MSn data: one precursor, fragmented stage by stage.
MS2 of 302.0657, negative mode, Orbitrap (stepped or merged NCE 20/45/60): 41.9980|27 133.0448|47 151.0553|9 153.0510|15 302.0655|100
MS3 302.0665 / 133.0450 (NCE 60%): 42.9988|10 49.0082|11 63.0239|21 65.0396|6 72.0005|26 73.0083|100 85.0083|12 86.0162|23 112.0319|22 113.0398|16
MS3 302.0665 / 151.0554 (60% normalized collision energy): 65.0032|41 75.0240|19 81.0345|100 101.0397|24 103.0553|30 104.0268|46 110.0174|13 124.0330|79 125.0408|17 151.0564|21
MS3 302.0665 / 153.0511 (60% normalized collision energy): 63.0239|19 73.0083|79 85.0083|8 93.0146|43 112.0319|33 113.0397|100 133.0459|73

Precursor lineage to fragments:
C13H14F2NO3S-, minus C4H8FNO3S gives C9H6F-
C13H14F2NO3S-, minus C4H7NO3S gives C9H7F2-
Question: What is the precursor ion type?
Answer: [M-H]-
Question: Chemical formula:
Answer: C13H15F2NO3S
Question: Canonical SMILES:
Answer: CCCS(=O)(=O)NC(=O)c1cc(C2CC2)c(F)cc1F
Question: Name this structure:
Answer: 5-Cyclopropyl-2,4-difluoro-N-(propylsulfonyl)benzamide
